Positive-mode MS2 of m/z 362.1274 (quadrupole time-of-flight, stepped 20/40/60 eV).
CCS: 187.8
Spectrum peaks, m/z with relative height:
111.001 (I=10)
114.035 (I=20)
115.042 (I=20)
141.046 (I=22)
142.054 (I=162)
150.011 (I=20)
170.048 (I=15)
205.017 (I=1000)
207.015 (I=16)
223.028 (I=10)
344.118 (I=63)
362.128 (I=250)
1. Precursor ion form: [M+H]+
2. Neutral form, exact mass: 361.1193
3. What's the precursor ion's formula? C18H21ClN3O3+
4. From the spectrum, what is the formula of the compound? C18H20ClN3O3
5. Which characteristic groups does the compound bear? carboxylic acid, amide, benzene ring, piperidine, pyrazole, aryl chloride
6. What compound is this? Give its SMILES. c1(-n2ccc(C(=O)N3CCCC(CCC(=O)O)C3)n2)cccc(Cl)c1
